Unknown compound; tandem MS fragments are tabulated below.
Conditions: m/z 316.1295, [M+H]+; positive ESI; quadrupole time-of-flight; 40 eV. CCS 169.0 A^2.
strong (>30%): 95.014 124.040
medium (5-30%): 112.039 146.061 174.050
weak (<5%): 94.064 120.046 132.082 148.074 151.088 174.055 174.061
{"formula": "C16H17N3O4", "groups": "amide; benzene ring; furan", "smiles": "CNC(=O)c1cccc(NC(=O)CCNC(=O)c2ccco2)c1"}
